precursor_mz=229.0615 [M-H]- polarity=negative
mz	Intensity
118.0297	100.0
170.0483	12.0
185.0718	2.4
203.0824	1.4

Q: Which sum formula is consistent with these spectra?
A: C12H10N2O3
Q: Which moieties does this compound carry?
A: carboxylic acid, methoxy, benzene ring, pyrimidine
Q: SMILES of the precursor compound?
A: COc1ccccc1-c1ncc(C(=O)O)cn1
Q: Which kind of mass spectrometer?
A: Orbitrap ID-X
Q: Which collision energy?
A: NCE 60
